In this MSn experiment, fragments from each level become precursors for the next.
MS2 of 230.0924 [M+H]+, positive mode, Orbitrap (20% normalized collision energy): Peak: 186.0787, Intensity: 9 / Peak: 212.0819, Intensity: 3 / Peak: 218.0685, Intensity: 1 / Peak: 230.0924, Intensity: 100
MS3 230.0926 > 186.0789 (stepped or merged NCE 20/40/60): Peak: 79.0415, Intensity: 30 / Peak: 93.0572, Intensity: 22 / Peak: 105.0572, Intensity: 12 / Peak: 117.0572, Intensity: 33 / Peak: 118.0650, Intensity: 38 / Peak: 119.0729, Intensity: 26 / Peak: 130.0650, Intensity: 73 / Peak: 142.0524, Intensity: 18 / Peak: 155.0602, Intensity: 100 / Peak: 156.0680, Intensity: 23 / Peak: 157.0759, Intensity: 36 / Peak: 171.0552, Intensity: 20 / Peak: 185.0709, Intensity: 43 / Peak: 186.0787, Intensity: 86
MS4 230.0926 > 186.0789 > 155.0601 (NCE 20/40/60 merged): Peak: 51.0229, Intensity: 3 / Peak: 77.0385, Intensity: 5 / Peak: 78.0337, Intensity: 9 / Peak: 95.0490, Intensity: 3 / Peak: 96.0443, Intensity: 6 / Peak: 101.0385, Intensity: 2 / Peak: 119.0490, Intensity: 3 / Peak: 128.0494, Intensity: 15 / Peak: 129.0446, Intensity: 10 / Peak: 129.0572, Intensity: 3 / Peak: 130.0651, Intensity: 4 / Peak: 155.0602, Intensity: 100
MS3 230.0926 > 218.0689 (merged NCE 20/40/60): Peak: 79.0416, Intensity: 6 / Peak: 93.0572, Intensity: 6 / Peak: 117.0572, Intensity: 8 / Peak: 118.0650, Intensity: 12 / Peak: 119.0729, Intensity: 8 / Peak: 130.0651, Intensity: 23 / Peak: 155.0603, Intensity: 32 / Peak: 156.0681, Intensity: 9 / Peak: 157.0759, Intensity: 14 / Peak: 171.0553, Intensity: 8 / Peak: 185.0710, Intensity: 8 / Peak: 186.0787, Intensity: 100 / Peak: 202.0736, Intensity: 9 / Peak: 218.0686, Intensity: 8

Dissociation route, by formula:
C12H12N3O2+ -(CH2NO)-> C11H10N2O+ -(CH3O)-> C10H7N2+
FORMULA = C12H11N3O2
CLASS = Organoheterocyclic compounds / Pyridines and derivatives
NAME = (E)-4-Methoxy(2,2'-bipyridine)-6-carboxaldehyde oxime
SMILES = COc1cc(C=NO)nc(-c2ccccn2)c1
